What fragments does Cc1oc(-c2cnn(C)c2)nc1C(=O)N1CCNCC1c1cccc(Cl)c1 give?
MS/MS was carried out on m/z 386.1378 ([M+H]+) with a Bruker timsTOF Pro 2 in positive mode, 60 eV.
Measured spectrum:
120.056/100
189.078/50
148.051/25
147.067/24
162.067/17
190.062/12
161.083/10
109.040/8
93.045/7
108.056/6
134.071/3
125.016/3
233.103/3
Ion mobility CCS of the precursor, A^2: 195.8
